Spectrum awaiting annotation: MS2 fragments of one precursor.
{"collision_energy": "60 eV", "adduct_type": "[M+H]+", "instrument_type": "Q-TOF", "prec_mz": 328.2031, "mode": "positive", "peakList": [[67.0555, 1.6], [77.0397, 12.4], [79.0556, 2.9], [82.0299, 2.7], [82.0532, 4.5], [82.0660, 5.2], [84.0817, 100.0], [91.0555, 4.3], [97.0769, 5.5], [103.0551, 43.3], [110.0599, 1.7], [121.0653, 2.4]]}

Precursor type [M+H]+; M(neutral) = 328.2031 - 1.0073 = 327.1958 Da.
Taking C19H25N3O2 from the 26 candidates at 10 ppm (+3.5 ppm error, RDBE 9).
Fragment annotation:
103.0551 C8H7+, loss of C11H19N3O2
97.0769 C5H9N2+, loss of C14H17NO2
91.0555 C7H7+, loss of C12H19N3O2; benzyl/tropylium
84.0817 C5H10N+, loss of C14H16N2O2; tetrahydropyridinium (piperidine type)
82.0660 C5H8N+, loss of C14H18N2O2
82.0532 C4H6N2+, loss of C15H20NO2
77.0397 C6H5+, loss of C13H21N3O2; phenyl
Proposed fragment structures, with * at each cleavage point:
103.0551 *C(*)Cc1ccccc1
97.0769 *n1ccnc1CC
91.0555 *Cc1ccccc1
84.0817 *C1CCCN(*)C1
So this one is (2S)-1-[3-(2-ethyl-1H-imidazol-1-yl)piperidin-1-yl]-2-hydroxy-3-phenylpropan-1-one, C19H25N3O2, with SMILES C(=O)(C(O)Cc1ccccc1)N1CCCC(n2ccnc2CC)C1.
Be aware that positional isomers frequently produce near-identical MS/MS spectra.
